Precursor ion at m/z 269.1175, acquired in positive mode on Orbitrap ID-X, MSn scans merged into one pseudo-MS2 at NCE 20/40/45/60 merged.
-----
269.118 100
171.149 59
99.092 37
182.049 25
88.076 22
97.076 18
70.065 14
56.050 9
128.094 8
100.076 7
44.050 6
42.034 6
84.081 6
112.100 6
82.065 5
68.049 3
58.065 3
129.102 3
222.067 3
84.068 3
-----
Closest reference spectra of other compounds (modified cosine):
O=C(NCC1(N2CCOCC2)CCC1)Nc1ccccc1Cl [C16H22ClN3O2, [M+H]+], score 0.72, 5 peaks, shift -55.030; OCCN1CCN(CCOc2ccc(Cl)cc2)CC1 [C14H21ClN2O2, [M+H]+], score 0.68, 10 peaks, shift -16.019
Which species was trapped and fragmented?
[M+H]+
Predicted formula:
C9H20N2O5S
PRECURSOR_FORMULA:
C9H21N2O5S+
Annotate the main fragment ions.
182.049 C5H12NO4S+; 171.149 C9H19N2O+; 99.092 C5H11N2+; 97.076 C5H9N2+; 88.076 C4H10NO+
Tentative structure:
O=S(=O)(O)CC(O)CN1CCN(CCO)CC1
Known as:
HEPPSO
